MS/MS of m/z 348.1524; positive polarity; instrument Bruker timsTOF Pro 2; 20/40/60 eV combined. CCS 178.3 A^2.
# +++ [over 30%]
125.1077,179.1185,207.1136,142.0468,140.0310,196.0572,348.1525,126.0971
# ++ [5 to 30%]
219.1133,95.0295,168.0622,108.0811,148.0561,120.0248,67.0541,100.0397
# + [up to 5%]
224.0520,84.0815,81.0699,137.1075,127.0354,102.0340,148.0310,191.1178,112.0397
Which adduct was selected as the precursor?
[M+H]+
From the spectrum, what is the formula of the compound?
C18H19F2N3O2
In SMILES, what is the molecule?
O=C1CC(c2nc(CC3CCCC3)no2)CN1c1c(F)cccc1F
Assigned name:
4-[3-(cyclopentylmethyl)-1,2,4-oxadiazol-5-yl]-1-(2,6-difluorophenyl)pyrrolidin-2-one
